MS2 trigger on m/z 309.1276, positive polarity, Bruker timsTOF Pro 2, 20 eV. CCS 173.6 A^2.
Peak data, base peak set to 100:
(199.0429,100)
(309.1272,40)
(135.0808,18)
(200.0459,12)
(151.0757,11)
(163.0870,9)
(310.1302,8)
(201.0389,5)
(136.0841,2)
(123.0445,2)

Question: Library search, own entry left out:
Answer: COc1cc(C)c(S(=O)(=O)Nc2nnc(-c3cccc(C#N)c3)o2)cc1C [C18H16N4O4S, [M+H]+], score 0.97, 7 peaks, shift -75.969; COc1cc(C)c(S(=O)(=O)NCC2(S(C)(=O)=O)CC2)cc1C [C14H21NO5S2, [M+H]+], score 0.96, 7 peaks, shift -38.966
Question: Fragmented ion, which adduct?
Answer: [M+H]+
Question: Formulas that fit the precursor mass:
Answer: C15H18ClFN4 (-0.3 ppm), C15H20N2O3S (+2.8 ppm), C7H16F4N6O3 (-5.4 ppm), C12H18F2N2O5 (+6.3 ppm), C12H21F5OS (-9.7 ppm); 41 CHNOPSFCl formulas within 10 ppm
Question: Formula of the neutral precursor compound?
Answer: C15H20N2O3S
Question: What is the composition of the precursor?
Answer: C15H21N2O3S+
Question: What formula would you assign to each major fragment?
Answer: 199.0429 C9H11O3S+; 135.0808 C9H11O+
Question: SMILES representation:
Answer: CCOc1ccc(S(=O)(=O)n2cc(C)nc2CC)cc1C
